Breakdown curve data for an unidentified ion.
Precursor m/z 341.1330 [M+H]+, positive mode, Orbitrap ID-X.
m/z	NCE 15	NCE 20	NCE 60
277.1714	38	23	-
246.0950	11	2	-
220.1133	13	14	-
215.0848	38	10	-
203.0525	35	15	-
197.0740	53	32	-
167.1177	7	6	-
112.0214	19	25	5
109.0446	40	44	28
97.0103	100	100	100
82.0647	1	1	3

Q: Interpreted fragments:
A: 215.0848 C9H15N2O2S+; 197.0740 C9H13N2OS+; 112.0214 C5H6NS+; 109.0446 C7H6F+
Q: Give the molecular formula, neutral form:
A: C16H21FN2O3S
Q: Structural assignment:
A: c1cc(F)ccc1CS(=O)(=O)N1CCC(C(=O)NC2CC2)CC1
